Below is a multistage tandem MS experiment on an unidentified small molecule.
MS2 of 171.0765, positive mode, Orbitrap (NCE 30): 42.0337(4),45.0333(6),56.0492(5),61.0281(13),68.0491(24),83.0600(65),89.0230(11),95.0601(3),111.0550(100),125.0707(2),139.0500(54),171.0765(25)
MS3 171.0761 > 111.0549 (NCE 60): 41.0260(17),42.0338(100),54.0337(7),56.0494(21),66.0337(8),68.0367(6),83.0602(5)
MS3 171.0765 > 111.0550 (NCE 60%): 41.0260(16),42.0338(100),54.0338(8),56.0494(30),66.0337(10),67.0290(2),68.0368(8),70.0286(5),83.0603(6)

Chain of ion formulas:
C7H11N2O3+ -(C2H4O2)-> C5H7N2O+
C7H11N2O3+ -(C2H4O2)-> C5H7N2O+
Adduct	[M+H]+
Formula	C7H10N2O3
Smiles	COC(C(=O)O)c1cnn(C)c1
